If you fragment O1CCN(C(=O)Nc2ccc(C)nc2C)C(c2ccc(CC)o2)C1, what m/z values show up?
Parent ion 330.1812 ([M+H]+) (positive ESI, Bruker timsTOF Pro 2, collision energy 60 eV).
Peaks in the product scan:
strong (>30%): 121.077 [C7H9N2+] 149.071 [C8H9N2O+]
medium (5-30%): 80.050
weak (<5%): 94.066 [C6H8N+] 105.046 [C6H5N2+] 106.066 [C7H8N+] 148.064 [C8H8N2O+]
CCS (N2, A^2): 182.2
